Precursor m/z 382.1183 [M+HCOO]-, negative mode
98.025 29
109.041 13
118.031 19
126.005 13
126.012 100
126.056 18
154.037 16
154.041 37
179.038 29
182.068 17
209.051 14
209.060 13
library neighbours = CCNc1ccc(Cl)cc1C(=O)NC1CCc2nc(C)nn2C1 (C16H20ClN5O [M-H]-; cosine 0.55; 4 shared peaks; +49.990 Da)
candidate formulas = C13H23NO7S (+1.7 ppm), C16H20ClN3O3 (+2.3 ppm), C14H17ClFN7 (-5.0 ppm), C9H17ClFN9O2 (+6.9 ppm); 61 CHNOPSFCl formulas within 10 ppm
formula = C16H20ClN3O3
precursor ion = C17H21ClN3O5-
fragments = 209.051 C10H10ClN2O-, 179.038 C9H8ClN2-, 126.056 C6H8NO2-, 126.012 C6H5ClN-, 118.031 C7H4NO-, 109.041 C5H5N2O-, 98.025 C4H4NO2-
rdbe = 8
groups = lactam; alcohol; urea; benzene ring; aryl chloride
smiles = O=C(NC1CCN(c2cccc(Cl)c2)C1=O)NC1(CO)CCC1
instrument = Bruker timsTOF Pro 2
collision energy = 60 eV
ccs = 194.1
